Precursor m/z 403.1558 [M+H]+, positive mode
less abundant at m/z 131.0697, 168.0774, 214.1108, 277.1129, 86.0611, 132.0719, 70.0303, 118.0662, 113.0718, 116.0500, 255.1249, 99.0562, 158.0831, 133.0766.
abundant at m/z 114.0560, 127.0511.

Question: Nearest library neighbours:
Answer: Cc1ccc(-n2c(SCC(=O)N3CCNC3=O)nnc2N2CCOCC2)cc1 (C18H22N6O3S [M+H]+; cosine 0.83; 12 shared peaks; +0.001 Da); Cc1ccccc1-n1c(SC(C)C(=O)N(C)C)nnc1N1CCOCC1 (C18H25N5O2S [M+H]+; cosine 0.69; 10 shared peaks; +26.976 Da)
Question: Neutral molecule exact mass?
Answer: 402.1474
Question: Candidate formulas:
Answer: C18H22N6O3S (+2.8 ppm), C12H24F2N6O5S (-2.9 ppm), C11H23FN6O9 (-6.3 ppm), C16H27ClF3N2O2P (+8.6 ppm), C15H23ClF4N4O2 (+9.8 ppm); 145 CHNOPSFCl formulas within 10 ppm
Question: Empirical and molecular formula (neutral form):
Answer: C18H22N6O3S
Question: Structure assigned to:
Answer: 1-(2-{[4-(2-methylphenyl)-5-(morpholin-4-yl)-4H-1,2,4-triazol-3-yl]sulfanyl}acetyl)imidazolidin-2-one
Question: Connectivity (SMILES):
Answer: Cc1ccccc1-n1c(SCC(=O)N2CCNC2=O)nnc1N1CCOCC1
Question: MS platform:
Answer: Bruker timsTOF Pro 2
Question: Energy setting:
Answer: 60 eV
Question: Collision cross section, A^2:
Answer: 194.8
